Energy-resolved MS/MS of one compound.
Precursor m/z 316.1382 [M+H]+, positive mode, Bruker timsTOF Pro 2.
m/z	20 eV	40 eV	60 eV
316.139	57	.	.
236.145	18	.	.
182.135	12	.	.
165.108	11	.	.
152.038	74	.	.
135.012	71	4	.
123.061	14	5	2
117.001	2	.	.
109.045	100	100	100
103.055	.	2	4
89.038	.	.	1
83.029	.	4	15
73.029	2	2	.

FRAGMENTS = 236.145 C14H19FNO+; 182.135 C11H17FN+; 165.108 C11H14F+; 152.038 C4H10NO3S+; 135.012 C4H7O3S+; 123.061 C8H8F+; 109.045 C7H6F+
FORMULA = C15H22FNO3S
SMILES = CC(C)C(Cc1ccc(F)cc1)NC(=O)CCS(C)(=O)=O
